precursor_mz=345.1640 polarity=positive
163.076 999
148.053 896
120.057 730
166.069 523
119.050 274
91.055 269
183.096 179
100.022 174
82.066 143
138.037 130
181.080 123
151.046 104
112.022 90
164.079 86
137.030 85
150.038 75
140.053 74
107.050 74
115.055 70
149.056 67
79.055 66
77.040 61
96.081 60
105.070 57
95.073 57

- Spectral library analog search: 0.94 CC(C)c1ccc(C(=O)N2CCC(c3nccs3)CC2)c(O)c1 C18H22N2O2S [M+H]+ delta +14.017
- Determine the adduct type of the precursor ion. [M+H]+
- Molecular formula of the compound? C19H24N2O2S
- Molecular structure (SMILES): Cc1cnc(C2CCN(C(=O)c3ccc(C(C)C)cc3O)CC2)s1
- MS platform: Bruker timsTOF Pro 2
- CE: 60 eV
- CCS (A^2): 182.6
